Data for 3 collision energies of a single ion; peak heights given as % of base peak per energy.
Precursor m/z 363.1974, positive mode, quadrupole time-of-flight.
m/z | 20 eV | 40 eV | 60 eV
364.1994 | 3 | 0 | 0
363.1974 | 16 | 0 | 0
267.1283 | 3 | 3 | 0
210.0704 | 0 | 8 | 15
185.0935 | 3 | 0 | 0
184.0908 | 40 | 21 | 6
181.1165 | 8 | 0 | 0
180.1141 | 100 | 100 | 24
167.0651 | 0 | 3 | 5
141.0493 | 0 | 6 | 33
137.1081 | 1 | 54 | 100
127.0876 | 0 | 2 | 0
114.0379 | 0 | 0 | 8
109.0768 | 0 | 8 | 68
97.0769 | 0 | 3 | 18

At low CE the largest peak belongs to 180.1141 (C9H14N3O+); by high CE, 137.1081 (C8H13N2+) is largest.
1. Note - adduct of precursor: [M+H]+
2. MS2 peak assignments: 210.0704 C9H12N3OS+, 184.0908 C8H14N3S+, 180.1141 C9H14N3O+, 141.0493 C6H9N2S+, 137.1081 C8H13N2+, 109.0768 C6H9N2+, 97.0769 C5H9N2+
3. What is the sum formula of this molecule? C17H26N6OS
4. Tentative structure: Cc1csc(N2CCN(C(=O)NCCCn3nc(C)cc3C)CC2)n1
